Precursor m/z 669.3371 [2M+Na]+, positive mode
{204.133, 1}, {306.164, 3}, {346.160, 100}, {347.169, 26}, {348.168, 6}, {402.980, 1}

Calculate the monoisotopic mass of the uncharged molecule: 323.1746
Formula: C18H21N5O
MS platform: Bruker timsTOF Pro 2
Energy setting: 60 eV
CCS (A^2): 264.2
